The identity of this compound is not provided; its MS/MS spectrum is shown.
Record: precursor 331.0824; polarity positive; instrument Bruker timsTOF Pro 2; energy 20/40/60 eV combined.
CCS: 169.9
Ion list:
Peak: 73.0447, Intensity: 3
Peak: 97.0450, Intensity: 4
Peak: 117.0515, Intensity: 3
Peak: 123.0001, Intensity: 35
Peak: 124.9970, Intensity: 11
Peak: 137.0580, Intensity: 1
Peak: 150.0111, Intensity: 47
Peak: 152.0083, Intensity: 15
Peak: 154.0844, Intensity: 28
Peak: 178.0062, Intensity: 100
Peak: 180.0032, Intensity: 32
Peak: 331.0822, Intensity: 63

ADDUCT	[M+H]+
FORMULA	C15H14ClF3N2O
SMILES	O=C(c1[nH]c2ccccc2c1Cl)N1CC(CCC(F)(F)F)C1
